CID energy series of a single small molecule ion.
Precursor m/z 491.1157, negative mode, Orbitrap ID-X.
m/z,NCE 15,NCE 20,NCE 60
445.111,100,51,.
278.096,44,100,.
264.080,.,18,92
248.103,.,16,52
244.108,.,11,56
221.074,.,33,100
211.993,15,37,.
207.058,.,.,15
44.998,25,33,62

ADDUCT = [M+HCOO]-
FRAGMENTS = 445.111 C21H22ClN4O3S-
FORMULA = C21H23ClN4O3S
SMILES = CCCc1cnc2c(c1SCC(=O)NCc1ccccc1Cl)c(=O)n(C)c(=O)n2C
